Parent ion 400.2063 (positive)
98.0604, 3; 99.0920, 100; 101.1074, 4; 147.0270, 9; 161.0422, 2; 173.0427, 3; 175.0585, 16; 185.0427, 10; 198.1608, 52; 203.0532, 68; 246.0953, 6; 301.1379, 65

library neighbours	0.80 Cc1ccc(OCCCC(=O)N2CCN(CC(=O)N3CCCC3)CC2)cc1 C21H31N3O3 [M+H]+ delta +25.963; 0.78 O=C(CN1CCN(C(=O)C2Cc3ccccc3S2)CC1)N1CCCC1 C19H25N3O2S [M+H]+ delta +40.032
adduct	[M+H]+
candidate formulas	C22H29N3O2S (+2.4 ppm), C16H31F2N3O4S (-3.3 ppm), C15H30FN3O8 (-6.7 ppm); 76 CHNOPSFCl formulas within 10 ppm
formula	C22H29N3O2S
smiles	O=C(CCCc1csc2ccccc12)N1CCN(CC(=O)N2CCCC2)CC1
name	4-(1-benzothiophen-3-yl)-1-{4-[2-oxo-2-(pyrrolidin-1-yl)ethyl]piperazin-1-yl}butan-1-one
instrument	Bruker timsTOF Pro 2
collision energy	40 eV
ccs	192.8
